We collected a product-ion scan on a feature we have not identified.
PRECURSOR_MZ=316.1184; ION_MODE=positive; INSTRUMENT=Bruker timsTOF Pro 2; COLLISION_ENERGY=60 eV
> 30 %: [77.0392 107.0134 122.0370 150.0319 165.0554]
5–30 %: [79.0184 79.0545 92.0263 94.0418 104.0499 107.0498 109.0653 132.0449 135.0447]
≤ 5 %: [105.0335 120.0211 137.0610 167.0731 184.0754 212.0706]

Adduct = [M+H]+
Precursor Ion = C17H18NO5+
Formula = C17H17NO5
Rdbe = 10
Smiles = c1(NC(=O)c2ccc(OC)cc2OC)cccc(CC(=O)O)c1
